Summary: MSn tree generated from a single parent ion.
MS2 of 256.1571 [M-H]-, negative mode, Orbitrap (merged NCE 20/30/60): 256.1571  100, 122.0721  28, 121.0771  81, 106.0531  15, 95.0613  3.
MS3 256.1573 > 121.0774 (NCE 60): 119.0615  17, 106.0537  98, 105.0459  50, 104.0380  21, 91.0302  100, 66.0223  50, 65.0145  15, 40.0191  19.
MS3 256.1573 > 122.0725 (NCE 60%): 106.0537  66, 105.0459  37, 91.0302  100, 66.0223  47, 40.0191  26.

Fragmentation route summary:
C14H18N5- -(C7H9N3)-> C7H9N2-
C14H18N5- -(C8H10N2)-> C6H8N3-
- what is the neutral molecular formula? C14H19N5
- Structure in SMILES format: Cc1cnc(C)c(N2CCC(c3ncc[nH]3)CC2)n1
